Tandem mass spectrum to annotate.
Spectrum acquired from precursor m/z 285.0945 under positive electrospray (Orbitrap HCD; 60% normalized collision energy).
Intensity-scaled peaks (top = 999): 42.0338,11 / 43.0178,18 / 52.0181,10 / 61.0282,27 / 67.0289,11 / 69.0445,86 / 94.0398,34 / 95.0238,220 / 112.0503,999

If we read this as [M+H]+, the neutral should be 285.0945 - 1.0073 = 284.0872 Da.
Within 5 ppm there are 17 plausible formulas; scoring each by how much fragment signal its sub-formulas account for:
C8H18FN4O2PS 0.0 ppm, 100%
C9H12N6O5 +1.1 ppm, 100%
C7H14F2N6O2S +1.8 ppm, 100%
Fragment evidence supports C9H12N6O5 and C7H14F2N6O2S equally; accepted formula C9H12N6O5 at +1.1 ppm with RDBE 7.
Assigned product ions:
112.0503 C4H6N3O+, loss of C5H7N3O4
95.0238 C4H3N2O+, loss of C5H10N4O4
94.0398 C4H4N3+, loss of C5H9N3O5
69.0445 C3H5N2+, loss of C6H8N4O5
Which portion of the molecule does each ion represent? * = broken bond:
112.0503 *n1ccc(N)nc1=O
95.0238 *c1ccn(*)c(=O)n1
Class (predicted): Organooxygen compounds / Carbohydrates and carbohydrate conjugates
Annotated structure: 4'-Azidocytidine (C9H12N6O5), [N-]=[N+]=NC1(CO)OC(n2ccc(N)nc2=O)C(O)C1O
Configuration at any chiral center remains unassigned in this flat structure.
